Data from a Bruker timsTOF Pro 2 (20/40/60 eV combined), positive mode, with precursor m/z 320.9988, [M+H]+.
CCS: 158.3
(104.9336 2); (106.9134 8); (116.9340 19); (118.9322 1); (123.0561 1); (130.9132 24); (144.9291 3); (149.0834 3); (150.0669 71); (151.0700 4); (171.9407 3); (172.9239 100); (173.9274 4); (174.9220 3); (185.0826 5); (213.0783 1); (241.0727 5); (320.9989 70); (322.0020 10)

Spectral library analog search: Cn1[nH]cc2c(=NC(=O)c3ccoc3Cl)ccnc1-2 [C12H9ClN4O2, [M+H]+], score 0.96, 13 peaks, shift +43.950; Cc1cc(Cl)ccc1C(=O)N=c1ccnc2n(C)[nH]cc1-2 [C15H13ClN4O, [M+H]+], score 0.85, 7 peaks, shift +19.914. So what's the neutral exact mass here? 319.9909. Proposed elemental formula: C12H9BrN4O2. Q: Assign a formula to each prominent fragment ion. 241.0727 C12H9N4O2+; 185.0826 C10H9N4+; 172.9239 C5H2BrO2+; 149.0834 C7H9N4+; 116.9340 C3H2Br+. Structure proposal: Cn1[nH]cc2c(=NC(=O)c3ccoc3Br)ccnc1-2.
